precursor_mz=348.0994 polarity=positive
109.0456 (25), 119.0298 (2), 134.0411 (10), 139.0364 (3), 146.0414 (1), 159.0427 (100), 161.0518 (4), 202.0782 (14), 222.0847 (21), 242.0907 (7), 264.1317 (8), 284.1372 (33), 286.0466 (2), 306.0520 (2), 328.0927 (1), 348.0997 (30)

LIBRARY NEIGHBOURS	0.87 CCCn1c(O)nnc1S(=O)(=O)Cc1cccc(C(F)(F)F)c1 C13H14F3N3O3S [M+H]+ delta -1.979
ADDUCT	[M+H]+
CANDIDATE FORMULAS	C13H19Cl2N5O2 (+1.6 ppm), C14H16F3N3O2S (+1.7 ppm), C11H20F2NO7P (-7.0 ppm), C10H23Cl2N5O2S (-8.1 ppm), C20H14FN3S (+8.3 ppm); 90 CHNOPSFCl formulas within 10 ppm
FORMULA	C14H16F3N3O2S
FRAGMENTS	159.0427 C8H6F3+
SMILES	CCCn1c(C)nnc1S(=O)(=O)Cc1ccccc1C(F)(F)F
INSTRUMENT	Bruker timsTOF Pro 2
COLLISION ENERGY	stepped 20/40/60 eV
CCS	164.7
